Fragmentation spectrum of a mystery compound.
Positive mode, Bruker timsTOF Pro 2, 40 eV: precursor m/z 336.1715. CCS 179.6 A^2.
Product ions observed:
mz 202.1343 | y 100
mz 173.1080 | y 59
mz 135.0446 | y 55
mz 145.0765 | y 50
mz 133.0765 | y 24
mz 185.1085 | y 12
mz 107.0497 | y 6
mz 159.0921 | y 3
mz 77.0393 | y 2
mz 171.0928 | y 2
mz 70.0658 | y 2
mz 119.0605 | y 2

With [M+H]+ as the ion type, we get M = 336.1715 - 1.0073 = 335.1642.
Searched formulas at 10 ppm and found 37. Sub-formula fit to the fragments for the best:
C17H22FN3O3 -0.9 ppm, 99%
C20H21N3O2 +2.5 ppm, 99%
C17H25N3O2S -7.5 ppm, 99%
Equal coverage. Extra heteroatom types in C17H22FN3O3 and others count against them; C20H21N3O2 stands (+2.5 ppm, RDBE 12).
Observed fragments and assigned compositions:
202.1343 C12H16N3+, loss of C8H6O2
185.1085 C12H13N2+, loss of C8H9NO2
173.1080 C11H13N2+, loss of C9H9NO2
145.0765 C9H9N2+, loss of C11H13NO2
135.0446 C8H7O2+, loss of C12H15N3
133.0765 C8H9N2+, loss of C12H13NO2
107.0497 C7H7O+, loss of C13H15N3O
Candidate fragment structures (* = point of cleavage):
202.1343 *N1CCCC(c2nc3ccccc3[nH]2)C1
185.1085 *CCCC(C*)c1nc2ccccc2[nH]1
135.0446 *C(=O)c1cc(C)ccc1O
133.0765 *C(*)c1nc2ccccc2[nH]1
Structure: Cc1ccc(O)c(C(=O)N2CCCC(c3nc4ccccc4[nH]3)C2)c1 (C20H21N3O2).
Similar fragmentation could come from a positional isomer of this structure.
